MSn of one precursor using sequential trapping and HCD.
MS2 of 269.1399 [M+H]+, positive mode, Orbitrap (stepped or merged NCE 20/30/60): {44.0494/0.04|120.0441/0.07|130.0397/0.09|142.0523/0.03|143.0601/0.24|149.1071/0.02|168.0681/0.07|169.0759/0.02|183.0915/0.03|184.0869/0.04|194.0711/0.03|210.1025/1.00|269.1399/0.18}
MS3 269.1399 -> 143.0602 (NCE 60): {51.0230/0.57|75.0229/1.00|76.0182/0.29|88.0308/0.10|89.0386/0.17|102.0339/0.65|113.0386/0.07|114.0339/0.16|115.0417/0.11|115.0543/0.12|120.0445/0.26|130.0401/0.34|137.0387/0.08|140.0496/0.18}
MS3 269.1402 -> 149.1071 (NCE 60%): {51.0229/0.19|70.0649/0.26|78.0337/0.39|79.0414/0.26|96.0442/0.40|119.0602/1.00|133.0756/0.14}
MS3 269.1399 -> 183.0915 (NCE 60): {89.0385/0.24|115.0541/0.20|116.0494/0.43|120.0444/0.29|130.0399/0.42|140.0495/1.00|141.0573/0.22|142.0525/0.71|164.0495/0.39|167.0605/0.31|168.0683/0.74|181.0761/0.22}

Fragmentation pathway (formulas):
C15H17N4O+ -(C3H6N2O)-> C12H11N2+
{"formula": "C15H16N4O", "smiles": "CC(=O)NC(C)c1cnn(-c2ccc(C#N)cc2)c1C"}
